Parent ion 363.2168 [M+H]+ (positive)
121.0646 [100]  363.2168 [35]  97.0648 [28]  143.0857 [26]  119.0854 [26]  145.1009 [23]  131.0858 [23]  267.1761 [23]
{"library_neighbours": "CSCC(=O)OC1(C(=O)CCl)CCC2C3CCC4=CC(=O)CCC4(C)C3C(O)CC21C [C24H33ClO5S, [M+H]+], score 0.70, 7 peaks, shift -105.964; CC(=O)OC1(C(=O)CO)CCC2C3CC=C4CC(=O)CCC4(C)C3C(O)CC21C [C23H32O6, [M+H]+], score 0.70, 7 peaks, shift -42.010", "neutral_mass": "362.2093", "candidate_formulas": "C21H30O5 (+0.6 ppm), C22H26N4O (-3.1 ppm), C16H30F4O4 (+4.1 ppm); 18 CHNOPSFCl formulas within 5 ppm", "formula": "C21H30O5", "class": "Hydroxysteroids", "np_class": "Terpenoids; Steroids; Pregnane steroids", "groups": "ketone, alcohol, steroid-type tetracycle", "smiles": "CC12CCC(=O)C=C1CCC1C2C(O)CC2(C)C1CCC2(O)C(=O)CO", "name": "hydrocortisone", "instrument": "Orbitrap ID-X", "collision_energy": "NCE 20/30/60 merged"}
